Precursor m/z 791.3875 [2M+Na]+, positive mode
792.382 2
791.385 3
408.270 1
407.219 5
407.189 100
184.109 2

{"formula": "C21H28N4OS", "fragments": "407.189 C21H28N4NaOS+", "rdbe": "10", "smiles": "Cc1ccc(CC2CN(C(=O)NCCc3csc(N4CCCC4)n3)C2)cc1", "name": "3-[(4-methylphenyl)methyl]-N-{2-[2-(pyrrolidin-1-yl)-1,3-thiazol-4-yl]ethyl}azetidine-1-carboxamide", "instrument": "Bruker timsTOF Pro 2", "collision_energy": "20 eV", "ccs": "284.0"}
